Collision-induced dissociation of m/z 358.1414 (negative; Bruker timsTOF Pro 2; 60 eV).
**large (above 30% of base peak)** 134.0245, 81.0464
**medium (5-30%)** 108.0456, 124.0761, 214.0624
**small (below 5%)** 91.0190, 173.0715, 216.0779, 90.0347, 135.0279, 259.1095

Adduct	[M-H]-
Formula	C18H21N3O5
Smiles	Cc1cc(C(=O)Nc2cccc(OCC(=O)O)c2)n(C2CCOCC2)n1
